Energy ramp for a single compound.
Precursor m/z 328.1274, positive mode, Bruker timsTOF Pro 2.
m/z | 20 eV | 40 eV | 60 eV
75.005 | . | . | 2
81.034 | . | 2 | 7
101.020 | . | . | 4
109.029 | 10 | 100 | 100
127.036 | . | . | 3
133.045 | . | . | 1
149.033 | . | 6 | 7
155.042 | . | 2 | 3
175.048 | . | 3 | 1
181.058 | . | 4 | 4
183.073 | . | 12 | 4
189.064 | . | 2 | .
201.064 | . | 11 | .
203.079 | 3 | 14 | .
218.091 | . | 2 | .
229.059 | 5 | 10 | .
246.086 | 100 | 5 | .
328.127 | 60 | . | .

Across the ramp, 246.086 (C10H11F3N3O+) is the base peak at the low end and 109.029 (C6H5O2+) at the high end.
Q: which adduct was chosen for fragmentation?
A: [M+H]+
Q: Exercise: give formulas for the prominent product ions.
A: 246.086 C10H11F3N3O+, 229.059 C10H8F3N2O+, 203.079 C9H10F3N2+, 201.064 C9H8F3N2+, 183.073 C9H9F2N2+, 109.029 C6H5O2+
Q: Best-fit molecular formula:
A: C15H16F3N3O2
Q: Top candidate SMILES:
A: Cc1ccoc1C(=O)N1CCCC(c2cc(C(F)(F)F)[nH]n2)C1
